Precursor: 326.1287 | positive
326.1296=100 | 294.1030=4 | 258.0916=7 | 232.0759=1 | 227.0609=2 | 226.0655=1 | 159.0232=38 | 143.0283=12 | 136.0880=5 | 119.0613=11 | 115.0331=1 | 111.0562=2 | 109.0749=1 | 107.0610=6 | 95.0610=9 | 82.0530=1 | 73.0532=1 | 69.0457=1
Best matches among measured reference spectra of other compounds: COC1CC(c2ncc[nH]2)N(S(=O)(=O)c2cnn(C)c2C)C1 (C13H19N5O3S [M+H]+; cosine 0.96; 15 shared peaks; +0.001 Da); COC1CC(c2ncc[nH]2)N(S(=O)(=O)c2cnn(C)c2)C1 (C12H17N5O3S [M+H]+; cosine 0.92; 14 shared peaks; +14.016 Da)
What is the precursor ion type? [M+H]+
State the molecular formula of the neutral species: C13H19N5O3S
functional_groups: methoxy, sulfonamide, pyrrolidine, imidazole, pyrazole
Name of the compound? 4-{[(4R)-2-(1H-imidazol-2-yl)-4-methoxypyrrolidin-1-yl]sulfonyl}-1,3-dimethyl-1H-pyrazole
Structure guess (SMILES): COC1CC(c2ncc[nH]2)N(S(=O)(=O)c2cn(C)nc2C)C1
Instrument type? Bruker timsTOF Pro 2
CE: stepped 20/40/60 eV
Collision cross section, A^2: 169.7
